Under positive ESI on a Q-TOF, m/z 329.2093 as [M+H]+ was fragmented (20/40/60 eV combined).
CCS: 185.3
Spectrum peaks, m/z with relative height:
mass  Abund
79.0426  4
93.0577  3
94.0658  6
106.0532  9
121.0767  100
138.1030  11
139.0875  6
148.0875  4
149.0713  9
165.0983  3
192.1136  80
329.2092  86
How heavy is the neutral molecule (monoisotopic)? 328.2012. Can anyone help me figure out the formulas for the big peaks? 192.1136 C10H14N3O+, 138.1030 C7H12N3+, 121.0767 C7H9N2+. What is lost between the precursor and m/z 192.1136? C7H11N3. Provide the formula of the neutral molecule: C17H24N6O. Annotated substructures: amide; aniline nitrogen; pyridine. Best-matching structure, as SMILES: N(C)(C)c1ccnc(C(=O)N2CCn3c(C(C)C)nnc3C2C)c1.
